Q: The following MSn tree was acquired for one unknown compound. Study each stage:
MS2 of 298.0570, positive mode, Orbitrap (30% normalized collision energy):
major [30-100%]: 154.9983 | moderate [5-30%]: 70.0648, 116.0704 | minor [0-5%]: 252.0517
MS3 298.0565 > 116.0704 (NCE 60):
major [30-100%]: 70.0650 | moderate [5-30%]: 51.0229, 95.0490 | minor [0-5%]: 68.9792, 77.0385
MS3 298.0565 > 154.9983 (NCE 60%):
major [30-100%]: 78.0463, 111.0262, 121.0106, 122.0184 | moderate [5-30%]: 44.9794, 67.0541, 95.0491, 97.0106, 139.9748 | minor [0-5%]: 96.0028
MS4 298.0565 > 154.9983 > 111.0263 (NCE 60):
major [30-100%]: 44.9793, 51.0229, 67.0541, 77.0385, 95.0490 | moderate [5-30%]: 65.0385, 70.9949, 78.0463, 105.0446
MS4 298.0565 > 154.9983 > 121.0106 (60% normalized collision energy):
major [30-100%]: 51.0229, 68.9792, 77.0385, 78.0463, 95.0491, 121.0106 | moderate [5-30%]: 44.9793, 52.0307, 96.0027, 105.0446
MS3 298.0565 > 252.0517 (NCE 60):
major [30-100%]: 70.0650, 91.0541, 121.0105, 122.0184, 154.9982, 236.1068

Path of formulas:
C13H16NO3S2+ -(C8H6OS2)-> C5H10NO2+
C13H16NO3S2+ -(C6H9NO3)-> C7H7S2+ -(CS)-> C6H7S+
C13H16NO3S2+ -(C6H9NO3)-> C7H7S2+ -(H2S)-> C7H5S+
C13H16NO3S2+ -(CH2O2)-> C12H14NOS2+
{"adduct": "[M+H]+", "formula": "C13H15NO3S2", "smiles": "O=C(O)C1CCCN1C(=O)C1SCCc2sccc21"}
